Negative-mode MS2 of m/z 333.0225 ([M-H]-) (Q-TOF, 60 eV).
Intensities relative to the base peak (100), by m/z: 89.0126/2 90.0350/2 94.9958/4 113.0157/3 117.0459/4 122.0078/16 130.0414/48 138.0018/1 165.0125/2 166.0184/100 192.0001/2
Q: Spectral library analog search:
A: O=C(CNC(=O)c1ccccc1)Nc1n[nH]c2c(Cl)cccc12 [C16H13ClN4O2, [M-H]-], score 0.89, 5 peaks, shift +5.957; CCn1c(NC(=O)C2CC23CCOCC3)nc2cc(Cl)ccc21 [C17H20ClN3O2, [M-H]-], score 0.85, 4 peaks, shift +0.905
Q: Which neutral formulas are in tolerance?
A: C11H18Cl2FO4P (-1.8 ppm), C14H11ClN4O2S (+2.0 ppm), C8H11F4N4O2PS (+6.4 ppm), C7H11ClF3N6O2P (-7.2 ppm); 115 CHNOPSFCl formulas within 10 ppm
Q: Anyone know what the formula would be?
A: C14H11ClN4O2S
Q: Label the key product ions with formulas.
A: 166.0184 C7H5ClN3-, 130.0414 C7H4N3-, 122.0078 C6H4NS-, 117.0459 C7H5N2-, 94.9958 C5H3S-
Q: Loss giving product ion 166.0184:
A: C7H5NO2S
Q: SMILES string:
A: O=C(CNC(=O)c1ccsc1)Nc1n[nH]c2c(Cl)cccc12
Q: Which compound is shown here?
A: N-(7-chloro-1H-indazol-3-yl)-2-[(thiophen-3-yl)formamido]acetamide
